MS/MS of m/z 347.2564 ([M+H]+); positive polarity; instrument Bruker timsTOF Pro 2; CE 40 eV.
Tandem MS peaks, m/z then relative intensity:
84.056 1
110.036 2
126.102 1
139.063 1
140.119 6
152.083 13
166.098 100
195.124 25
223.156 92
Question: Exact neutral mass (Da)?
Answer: 346.2481
Question: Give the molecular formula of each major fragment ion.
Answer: 223.156 C11H19N4O+, 195.124 C9H15N4O+, 166.098 C8H12N3O+, 152.083 C7H10N3O+, 140.119 C7H14N3+
Question: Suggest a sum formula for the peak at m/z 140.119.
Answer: C7H14N3+
Question: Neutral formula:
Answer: C18H30N6O
Question: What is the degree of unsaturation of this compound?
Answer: 7
Question: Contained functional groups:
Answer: urea, imidazole, pyrazole
Question: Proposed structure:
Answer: CC(C)(C)c1cc(NC(=O)NCCCn2ccnc2)n(C(C)(C)C)n1
